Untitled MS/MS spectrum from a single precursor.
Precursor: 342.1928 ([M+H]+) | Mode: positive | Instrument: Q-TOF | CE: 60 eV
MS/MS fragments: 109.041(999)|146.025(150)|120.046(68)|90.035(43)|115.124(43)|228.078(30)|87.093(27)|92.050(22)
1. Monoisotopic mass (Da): 341.1852
2. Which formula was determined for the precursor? C18H24N5O2+
3. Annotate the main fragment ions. 146.025 C8H4NO2+, 120.046 C7H6NO+, 109.041 C5H5N2O+
4. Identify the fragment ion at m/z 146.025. C8H4NO2+
5. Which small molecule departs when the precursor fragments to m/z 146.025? C10H20N4
6. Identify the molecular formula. C18H23N5O2
7. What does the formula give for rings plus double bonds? 10
8. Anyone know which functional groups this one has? amide; tertiary amine; benzene ring; pyrazole
9. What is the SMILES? Cc1cc(C(=O)Nc2ccccc2C(=O)N2CCCN(C)CC2)[nH]n1
